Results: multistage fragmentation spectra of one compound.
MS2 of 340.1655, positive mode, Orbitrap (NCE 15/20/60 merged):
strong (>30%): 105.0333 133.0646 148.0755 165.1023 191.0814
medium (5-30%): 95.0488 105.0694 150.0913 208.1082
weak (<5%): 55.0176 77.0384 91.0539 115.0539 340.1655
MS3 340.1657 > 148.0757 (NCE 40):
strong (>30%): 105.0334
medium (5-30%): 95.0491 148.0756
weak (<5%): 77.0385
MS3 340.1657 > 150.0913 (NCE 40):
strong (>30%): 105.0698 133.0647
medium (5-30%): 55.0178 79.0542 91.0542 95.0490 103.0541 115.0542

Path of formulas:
C19H22N3O3+ -(C10H12N2O2)-> C9H10NO+
C19H22N3O3+ -(C10H10N2O2)-> C9H12NO+
1. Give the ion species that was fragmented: [M+H]+
2. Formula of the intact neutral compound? C19H21N3O3
3. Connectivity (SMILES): C(CNC(=O)c1ccccc1)NC(=O)NC1c2ccccc2CC1O
